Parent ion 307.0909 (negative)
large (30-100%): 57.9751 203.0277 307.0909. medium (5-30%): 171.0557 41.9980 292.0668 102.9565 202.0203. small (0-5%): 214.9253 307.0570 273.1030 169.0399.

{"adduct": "[M-H]-", "neutral_mass": "308.0983", "formula": "C18H16N2OS", "precursor_ion": "C18H15N2OS-", "rdbe": "12", "smiles": "CC(Sc1nc(=O)cc(-c2ccccc2)[nH]1)c1ccccc1", "instrument": "Orbitrap ID-X", "collision_energy": "NCE 20/30/60 merged"}
